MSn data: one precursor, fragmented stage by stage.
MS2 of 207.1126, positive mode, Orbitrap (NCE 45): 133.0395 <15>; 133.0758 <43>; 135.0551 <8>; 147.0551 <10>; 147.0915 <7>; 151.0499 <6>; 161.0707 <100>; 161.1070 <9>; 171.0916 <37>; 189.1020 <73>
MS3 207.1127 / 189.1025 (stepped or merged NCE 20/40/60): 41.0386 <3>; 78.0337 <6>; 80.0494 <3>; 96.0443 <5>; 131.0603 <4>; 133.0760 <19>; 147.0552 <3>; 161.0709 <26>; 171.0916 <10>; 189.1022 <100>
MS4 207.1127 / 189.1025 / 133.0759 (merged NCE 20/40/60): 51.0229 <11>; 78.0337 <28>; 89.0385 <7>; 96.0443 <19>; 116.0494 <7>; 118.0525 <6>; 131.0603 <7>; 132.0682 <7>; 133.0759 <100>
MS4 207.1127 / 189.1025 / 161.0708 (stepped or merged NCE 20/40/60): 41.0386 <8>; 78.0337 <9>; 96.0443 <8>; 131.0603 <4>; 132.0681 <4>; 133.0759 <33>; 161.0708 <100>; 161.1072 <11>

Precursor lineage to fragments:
C11H15N2O2+, minus H2O gives C11H13N2O+, minus C3H4O gives C8H9N2+
C11H15N2O2+, minus H2O gives C11H13N2O+, minus C2H4 gives C9H9N2O+
adduct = [M+H]+
formula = C11H14N2O2
smiles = O=C(O)c1cccnc1N1CCCCC1
name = 2-Piperidinonicotinic acid
